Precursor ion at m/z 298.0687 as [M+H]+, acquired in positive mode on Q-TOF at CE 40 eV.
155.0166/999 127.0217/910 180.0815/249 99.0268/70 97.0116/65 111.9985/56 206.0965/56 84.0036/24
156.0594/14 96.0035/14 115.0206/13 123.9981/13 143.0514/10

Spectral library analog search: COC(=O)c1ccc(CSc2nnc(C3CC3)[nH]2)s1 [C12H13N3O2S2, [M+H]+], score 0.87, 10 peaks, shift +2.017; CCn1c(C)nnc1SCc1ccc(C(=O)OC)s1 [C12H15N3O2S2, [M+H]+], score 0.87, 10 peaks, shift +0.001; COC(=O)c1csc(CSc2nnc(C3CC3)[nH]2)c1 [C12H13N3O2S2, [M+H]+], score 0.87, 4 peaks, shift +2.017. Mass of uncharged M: 297.0606. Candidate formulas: C7H10F3N7OS (-1.8 ppm), C12H15N3O2S2 (+2.9 ppm), C10H17FNO4PS (+4.8 ppm); 50 CHNOPSFCl formulas within 10 ppm. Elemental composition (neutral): C12H15N3O2S2. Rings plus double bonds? 7. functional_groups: ester; methoxy; thioether; thiophene. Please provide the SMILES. CCCc1nnc(SCc2ccc(C(=O)OC)s2)[nH]1.
